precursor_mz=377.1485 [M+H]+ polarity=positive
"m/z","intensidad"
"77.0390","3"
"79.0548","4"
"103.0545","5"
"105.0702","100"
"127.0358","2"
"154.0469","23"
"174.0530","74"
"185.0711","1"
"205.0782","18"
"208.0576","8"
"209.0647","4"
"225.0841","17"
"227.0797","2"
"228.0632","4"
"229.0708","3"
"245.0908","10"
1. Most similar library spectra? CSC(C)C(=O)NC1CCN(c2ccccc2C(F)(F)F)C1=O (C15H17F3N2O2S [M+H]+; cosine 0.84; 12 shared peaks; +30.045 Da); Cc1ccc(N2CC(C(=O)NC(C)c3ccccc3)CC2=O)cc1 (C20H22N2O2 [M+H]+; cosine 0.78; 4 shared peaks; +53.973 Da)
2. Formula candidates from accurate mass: C12H24ClF3N6S (-3.1 ppm), C15H25N2O7P (+3.4 ppm), C20H19F3N2O2 (+3.6 ppm), C25H19F3 (-7.1 ppm), C10H23F3N8S2 (-7.2 ppm); 109 CHNOPSFCl formulas within 10 ppm
3. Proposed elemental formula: C20H19F3N2O2
4. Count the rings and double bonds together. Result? 11
5. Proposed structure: CC(C(=O)NC1CCN(c2ccccc2C(F)(F)F)C1=O)c1ccccc1
6. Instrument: Bruker timsTOF Pro 2
7. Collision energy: 40 eV
8. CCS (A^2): 180.1
